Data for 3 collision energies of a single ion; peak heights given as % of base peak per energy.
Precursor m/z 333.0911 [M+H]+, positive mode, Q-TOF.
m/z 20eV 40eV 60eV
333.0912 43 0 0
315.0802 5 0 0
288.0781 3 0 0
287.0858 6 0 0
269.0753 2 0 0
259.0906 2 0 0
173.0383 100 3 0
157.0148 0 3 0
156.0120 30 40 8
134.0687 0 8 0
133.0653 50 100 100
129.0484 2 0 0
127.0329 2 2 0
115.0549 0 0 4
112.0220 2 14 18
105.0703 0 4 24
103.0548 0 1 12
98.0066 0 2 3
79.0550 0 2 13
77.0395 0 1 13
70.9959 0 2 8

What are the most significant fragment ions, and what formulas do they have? 156.0120 C6H6NO2S+, 133.0653 C9H9O+, 112.0220 C5H6NS+, 105.0703 C8H9+, 103.0548 C8H7+, 79.0550 C6H7+, 77.0395 C6H5+. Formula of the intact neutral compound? C16H16N2O4S. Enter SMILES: c12cc(CC(=O)NCc3nc(CC(=O)O)cs3)ccc1OCC2.
